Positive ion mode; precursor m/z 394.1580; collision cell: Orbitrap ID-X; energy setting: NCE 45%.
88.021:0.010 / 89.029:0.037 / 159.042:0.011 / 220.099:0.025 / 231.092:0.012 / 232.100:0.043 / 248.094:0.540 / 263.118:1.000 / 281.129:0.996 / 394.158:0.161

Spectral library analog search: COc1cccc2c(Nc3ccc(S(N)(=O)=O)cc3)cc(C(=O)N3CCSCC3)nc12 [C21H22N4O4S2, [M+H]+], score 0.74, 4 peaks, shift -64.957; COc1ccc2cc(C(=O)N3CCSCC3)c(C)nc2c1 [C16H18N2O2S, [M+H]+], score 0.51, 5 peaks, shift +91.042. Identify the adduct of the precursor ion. [M+H]+. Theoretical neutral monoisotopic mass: 393.1511. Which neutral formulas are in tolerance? C14H19N9O5 (-0.5 ppm), C22H23N3O2S (-1.0 ppm), C19H24FN3O3S (-3.9 ppm); 54 CHNOPSFCl formulas within 5 ppm. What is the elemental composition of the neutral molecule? C22H23N3O2S. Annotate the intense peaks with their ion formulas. 263.118 C17H15N2O+, 248.094 C16H12N2O+, 232.100 C16H12N2+, 89.029 C3H7NS+. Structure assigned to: N-(3-METHOXYPHENYL)-6-METHYL-2-(THIOMORPHOLINE-4-CARBONYL)QUINOLIN-4-AMINE. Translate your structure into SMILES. c1cc2nc(C(=O)N3CCSCC3)cc(Nc3cccc(OC)c3)c2cc1C.
